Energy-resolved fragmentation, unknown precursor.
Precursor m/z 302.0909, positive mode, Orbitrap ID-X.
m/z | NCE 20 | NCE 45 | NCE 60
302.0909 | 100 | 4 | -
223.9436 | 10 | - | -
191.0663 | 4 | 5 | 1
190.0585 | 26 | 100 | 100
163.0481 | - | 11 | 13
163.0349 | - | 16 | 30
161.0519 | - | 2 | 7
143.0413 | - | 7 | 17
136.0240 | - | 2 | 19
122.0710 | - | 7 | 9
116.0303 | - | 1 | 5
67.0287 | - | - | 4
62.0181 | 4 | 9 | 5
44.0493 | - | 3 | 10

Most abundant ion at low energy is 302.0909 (C13H12F4N3O+); at high energy it is 190.0585 (C7H7F3N3+).
1. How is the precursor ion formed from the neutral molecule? [M+H]+
2. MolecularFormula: C13H11F4N3O
3. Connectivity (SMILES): Fc1ccc(OCCNc2cc(C(F)(F)F)ncn2)cc1
